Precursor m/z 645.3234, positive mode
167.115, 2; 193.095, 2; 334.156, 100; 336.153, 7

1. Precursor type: [2M+Na]+
2. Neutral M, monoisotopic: 311.1667
3. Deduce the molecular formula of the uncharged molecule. C15H25N3O2S
4. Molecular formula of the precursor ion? C30H50N6NaO4S2+
5. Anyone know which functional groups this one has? amide; urea; thiophene
6. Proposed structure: CCc1ccc(CNC(=O)NC(C)C(=O)NC(C)CC)s1
7. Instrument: Bruker timsTOF Pro 2
8. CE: 40 eV
9. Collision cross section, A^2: 258.7
